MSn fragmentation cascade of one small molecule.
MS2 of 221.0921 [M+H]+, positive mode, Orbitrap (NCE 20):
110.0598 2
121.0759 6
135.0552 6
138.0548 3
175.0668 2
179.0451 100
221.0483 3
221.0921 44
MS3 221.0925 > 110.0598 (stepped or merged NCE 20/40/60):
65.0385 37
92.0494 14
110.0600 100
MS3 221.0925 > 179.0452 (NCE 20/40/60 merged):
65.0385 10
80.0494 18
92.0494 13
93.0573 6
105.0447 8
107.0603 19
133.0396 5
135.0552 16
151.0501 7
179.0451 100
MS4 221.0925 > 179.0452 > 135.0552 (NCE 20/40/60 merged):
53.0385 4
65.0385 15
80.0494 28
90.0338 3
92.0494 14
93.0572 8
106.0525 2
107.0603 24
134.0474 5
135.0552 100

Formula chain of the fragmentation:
C11H13N2O3+ -(C3H6)-> C8H7N2O3+ -(CO2)-> C7H7N2O+
FORMULA: C11H12N2O3
SMILES: c1cc(C(=O)O)cc2c1[nH]c(=O)n2C(C)C
